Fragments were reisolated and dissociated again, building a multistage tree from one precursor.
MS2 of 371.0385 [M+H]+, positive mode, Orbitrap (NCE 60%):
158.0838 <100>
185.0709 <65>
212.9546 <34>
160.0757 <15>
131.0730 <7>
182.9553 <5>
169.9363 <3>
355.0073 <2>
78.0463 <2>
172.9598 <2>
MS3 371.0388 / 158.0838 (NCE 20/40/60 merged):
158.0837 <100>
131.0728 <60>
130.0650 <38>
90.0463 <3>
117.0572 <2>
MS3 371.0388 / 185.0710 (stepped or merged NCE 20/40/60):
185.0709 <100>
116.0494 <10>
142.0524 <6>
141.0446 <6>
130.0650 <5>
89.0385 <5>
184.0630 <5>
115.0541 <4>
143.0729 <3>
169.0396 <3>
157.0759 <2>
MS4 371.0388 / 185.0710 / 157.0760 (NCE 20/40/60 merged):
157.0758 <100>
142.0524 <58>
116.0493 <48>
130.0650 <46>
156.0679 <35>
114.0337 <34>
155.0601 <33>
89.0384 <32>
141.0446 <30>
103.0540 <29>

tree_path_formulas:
C18H16BrN2O2+, minus C8H6BrO2 gives C10H10N2+
C18H16BrN2O2+, minus C7H7BrO gives C11H9N2O+, minus CO gives C10H9N2+
What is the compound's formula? C18H15BrN2O2
Structure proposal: n1c(C)ccc2c(NC(=O)c3cc(Br)ccc3OC)cccc12
